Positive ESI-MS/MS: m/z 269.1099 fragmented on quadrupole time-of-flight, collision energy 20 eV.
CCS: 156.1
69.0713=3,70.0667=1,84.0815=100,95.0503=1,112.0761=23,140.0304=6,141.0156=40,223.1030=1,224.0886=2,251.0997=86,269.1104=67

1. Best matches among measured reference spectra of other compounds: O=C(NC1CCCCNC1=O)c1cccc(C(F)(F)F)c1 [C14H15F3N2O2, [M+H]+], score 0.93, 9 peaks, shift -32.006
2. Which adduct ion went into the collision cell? [M+H]+
3. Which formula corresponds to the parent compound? C13H14F2N2O2
4. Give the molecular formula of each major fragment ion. 251.0997 C13H13F2N2O+; 141.0156 C7H3F2O+; 140.0304 C7H4F2N+; 112.0761 C6H10NO+; 84.0815 C5H10N+
5. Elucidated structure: O=C(NC1CCCCNC1=O)c1cc(F)ccc1F
